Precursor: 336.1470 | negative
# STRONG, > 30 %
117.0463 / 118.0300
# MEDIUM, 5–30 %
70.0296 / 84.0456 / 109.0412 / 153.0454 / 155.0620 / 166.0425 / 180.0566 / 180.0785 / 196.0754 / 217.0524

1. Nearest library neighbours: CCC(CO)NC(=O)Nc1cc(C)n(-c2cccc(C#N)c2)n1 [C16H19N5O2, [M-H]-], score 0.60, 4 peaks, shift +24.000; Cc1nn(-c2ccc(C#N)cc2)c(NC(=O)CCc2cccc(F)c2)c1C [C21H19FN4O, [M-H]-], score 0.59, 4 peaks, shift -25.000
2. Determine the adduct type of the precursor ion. [M-H]-
3. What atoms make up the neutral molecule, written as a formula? C18H19N5O2
4. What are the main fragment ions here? 217.0524 C13H5N4-; 180.0566 C11H6N3-; 166.0425 C10H4N3-; 155.0620 C10H7N2-; 84.0456 C4H6NO-
5. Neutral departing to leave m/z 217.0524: C5H13NO2
6. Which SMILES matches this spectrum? n1(-c2cccc(C#N)c2)nc(NC(=O)C2(C)CCC(=O)NC2)cc1C
7. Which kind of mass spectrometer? Bruker timsTOF Pro 2
8. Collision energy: 60 eV
9. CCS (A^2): 192.7
